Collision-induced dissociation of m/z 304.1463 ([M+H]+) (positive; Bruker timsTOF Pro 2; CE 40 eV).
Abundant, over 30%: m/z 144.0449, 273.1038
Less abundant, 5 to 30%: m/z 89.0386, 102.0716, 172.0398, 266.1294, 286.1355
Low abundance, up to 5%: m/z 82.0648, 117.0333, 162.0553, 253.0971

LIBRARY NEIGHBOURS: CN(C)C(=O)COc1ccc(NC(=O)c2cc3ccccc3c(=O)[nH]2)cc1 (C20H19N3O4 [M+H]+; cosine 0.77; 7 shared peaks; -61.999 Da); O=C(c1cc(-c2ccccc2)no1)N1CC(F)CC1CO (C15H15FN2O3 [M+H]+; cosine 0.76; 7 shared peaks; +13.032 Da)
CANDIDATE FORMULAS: C16H18FN3O2 (+2.4 ppm), C10H20F3N3O4 (-5.2 ppm), C12H24ClF2NO3 (-7.4 ppm), C10H23ClFN3O4 (+9.6 ppm); 27 CHNOPSFCl formulas within 10 ppm
FORMULA: C16H18FN3O2
NEUTRAL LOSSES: H2O (water) to 286.1355; CH5N (methylamine) to 273.1038
RDBE: 9
SMILES: c1ccc2cc(C(=O)N3CC(F)CC3CNC)[nH]c(=O)c2c1
